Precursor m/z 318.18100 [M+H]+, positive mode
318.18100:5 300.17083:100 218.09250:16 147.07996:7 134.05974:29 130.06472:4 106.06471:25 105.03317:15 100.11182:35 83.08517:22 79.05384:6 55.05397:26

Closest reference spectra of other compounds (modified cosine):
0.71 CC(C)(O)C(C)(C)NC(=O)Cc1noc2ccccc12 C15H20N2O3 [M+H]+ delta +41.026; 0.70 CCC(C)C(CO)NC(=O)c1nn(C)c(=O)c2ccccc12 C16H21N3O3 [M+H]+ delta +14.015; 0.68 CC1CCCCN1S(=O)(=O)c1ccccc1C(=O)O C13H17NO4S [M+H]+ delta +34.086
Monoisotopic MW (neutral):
317.1739
What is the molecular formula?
C17H23N3O3
Fragmentation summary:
300.17083 C17H22N3O2+; 218.09250 C11H12N3O2+; 130.06472 C9H8N+; 106.06471 C7H8N+; 100.11182 C6H14N+; 83.08517 C6H11+; 79.05384 C6H7+; 55.05397 C4H7+
What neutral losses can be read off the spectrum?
H2O (water) to 300.17083
Tentative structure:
Cc1noc(-c2ccccc2)c1NC(=O)NC(C)(C)C(C)(C)O
Which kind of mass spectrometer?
Orbitrap ID-X
Which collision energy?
stepped or merged NCE 15/20/60
